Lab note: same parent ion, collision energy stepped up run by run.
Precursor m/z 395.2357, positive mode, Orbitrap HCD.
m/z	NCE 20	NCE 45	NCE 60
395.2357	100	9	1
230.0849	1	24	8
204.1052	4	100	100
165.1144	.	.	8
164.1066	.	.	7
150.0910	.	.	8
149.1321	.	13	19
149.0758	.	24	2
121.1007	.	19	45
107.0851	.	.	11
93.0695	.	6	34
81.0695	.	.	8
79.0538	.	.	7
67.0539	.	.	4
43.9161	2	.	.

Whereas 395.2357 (C21H35N2O3S+) is the most intense fragment under gentle conditions, 204.1052 (C9H18NO2S+) prevails under harsh ones.
Q: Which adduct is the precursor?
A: [M+H]+
Q: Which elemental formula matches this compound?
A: C21H34N2O3S
Q: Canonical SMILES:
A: O=C(NCC12CC3CC(CC(C3)C1)C2)N1CCC2(CC1)CCS(=O)(=O)CC2
